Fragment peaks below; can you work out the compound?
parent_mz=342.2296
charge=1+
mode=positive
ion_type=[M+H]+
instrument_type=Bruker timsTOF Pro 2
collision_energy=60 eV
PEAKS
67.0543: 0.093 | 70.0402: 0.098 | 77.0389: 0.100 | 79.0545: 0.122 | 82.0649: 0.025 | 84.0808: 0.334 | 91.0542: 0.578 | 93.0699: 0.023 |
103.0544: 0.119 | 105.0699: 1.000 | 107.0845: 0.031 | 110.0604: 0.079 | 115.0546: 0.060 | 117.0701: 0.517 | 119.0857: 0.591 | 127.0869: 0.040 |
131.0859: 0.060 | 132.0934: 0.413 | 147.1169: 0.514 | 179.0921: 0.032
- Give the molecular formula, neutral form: C19H27N5O
- Any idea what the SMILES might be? CC(C)c1ccc(C(C)NC(=O)N2CCC(n3cncn3)CC2)cc1
